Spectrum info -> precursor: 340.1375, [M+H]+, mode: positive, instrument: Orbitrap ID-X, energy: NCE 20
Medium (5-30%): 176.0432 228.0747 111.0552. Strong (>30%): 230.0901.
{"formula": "C15H16F3N5O", "smiles": "n1ccc(C(F)(F)F)nc1N1CCC(Oc2ncc(C)cn2)CC1"}
